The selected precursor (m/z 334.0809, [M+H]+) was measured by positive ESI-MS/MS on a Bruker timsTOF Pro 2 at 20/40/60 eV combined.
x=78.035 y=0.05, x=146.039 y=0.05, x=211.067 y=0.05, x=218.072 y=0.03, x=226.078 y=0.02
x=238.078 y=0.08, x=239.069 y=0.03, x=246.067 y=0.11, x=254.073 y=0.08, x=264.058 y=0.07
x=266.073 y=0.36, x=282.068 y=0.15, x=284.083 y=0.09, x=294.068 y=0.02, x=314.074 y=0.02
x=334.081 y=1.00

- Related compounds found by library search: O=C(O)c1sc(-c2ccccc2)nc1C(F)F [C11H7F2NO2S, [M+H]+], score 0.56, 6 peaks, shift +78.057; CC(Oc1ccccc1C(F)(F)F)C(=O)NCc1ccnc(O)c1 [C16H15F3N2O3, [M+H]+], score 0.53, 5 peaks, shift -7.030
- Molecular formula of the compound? C16H10F3N3O2
- Give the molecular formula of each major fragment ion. 284.083 C15H11FN3O2+; 282.068 C15H9FN3O2+
- Neutral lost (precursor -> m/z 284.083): CF2
- SMILES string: O=c1[nH]c(C=Cc2ccc(OC(F)F)c(F)c2)nc2cnccc12
- What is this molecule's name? 2-{2-[4-(difluoromethoxy)-3-fluorophenyl]ethenyl}-3H,4H-pyrido[3,4-d]pyrimidin-4-one
